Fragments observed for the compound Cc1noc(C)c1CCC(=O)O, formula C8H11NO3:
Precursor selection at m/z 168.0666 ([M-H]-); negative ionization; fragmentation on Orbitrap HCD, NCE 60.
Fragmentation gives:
40.0189	22
41.0029	100
55.0185	52
65.9981	22
66.0344	48
80.0505	19
83.0499	19
94.0292	49
108.0452	21
